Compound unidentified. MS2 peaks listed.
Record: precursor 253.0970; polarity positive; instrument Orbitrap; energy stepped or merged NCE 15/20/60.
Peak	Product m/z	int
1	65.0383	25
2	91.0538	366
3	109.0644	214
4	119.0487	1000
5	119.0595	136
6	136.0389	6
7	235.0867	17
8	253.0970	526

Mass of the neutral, [M+H]+ basis: 253.0970 - 1.0073 = 252.0897 Da
Searched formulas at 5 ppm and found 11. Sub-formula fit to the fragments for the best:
C15H12N2O2 -0.6 ppm, 100%
C6H14FN6O2P -1.1 ppm, 100%
C7H14ClFN6O -1.8 ppm, 72%
C10H13ClN6 +2.8 ppm, 87%
C9H18Cl2N4 -4.5 ppm, 57%
Tie-break: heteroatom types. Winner C15H12N2O2 (-0.6 ppm, RDBE 11); runner-up C6H14FN6O2P needs more element kinds.
Reading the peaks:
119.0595 C7H7N2+, loss of C8H6O2
119.0487 C8H7O+, loss of C7H6N2O
91.0538 C7H7+, loss of C8H6N2O2
Candidate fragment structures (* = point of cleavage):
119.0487 *C(=O)c1ccc(C)cc1
91.0538 *c1ccc(C)cc1
The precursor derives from BAMB-4 (C15H12N2O2), SMILES Cc1ccc(C(=O)Nc2noc3ccccc23)cc1.
